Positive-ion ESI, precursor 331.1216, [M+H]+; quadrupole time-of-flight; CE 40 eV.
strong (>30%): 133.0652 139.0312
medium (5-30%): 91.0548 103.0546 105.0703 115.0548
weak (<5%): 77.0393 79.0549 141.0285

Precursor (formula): C18H20ClN2O2+
Main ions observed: 139.0312 C8H8Cl+; 133.0652 C9H9O+; 115.0548 C9H7+; 105.0703 C8H9+; 91.0548 C7H7+
Propose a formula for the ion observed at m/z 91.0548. C7H7+
Determine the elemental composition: C18H19ClN2O2
Functional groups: alcohol, urea, benzene ring, aryl chloride
Predicted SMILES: Cc1cc(CNC(=O)NC2c3ccccc3CC2O)ccc1Cl
